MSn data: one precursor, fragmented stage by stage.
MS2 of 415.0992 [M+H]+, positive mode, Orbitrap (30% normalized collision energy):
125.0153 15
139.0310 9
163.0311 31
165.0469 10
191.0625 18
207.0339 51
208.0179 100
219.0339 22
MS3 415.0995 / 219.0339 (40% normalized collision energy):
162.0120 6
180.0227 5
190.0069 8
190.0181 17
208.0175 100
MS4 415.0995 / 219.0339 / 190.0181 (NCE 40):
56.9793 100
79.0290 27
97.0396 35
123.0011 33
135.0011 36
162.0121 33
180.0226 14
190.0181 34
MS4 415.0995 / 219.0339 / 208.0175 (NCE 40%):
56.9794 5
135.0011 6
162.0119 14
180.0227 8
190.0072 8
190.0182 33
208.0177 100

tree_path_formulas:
C20H20ClN4O2S+, minus C11H13ClO gives C9H7N4OS+, minus HN2 gives C9H6N2OS+
Give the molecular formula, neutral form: C20H19ClN4O2S
Annotation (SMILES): O=C(NCC1(c2cccc(Cl)c2)CCOCC1)c1csc(-c2cnccn2)n1
